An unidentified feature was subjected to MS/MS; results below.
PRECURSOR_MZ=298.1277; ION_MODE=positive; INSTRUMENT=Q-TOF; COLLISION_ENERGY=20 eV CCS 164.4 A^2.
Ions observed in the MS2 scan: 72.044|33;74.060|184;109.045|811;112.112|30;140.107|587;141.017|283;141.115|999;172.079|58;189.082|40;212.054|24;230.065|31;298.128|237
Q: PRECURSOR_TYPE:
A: [M+H]+
Q: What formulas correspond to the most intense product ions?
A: 141.115 C8H15NO+; 141.017 C7H6FS+; 140.107 C8H14NO+; 109.045 C7H6F+; 74.060 C3H8NO+
Q: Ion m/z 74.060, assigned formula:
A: C3H8NO+
Q: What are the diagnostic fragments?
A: 109.045 = fluorobenzyl
Q: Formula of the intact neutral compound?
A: C15H20FNO2S
Q: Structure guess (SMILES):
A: CC(C(=O)NC1CCCC1)S(=O)Cc1ccccc1F
Q: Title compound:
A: N-cyclopentyl-2-[(2-fluorophenyl)methanesulfinyl]propanamide
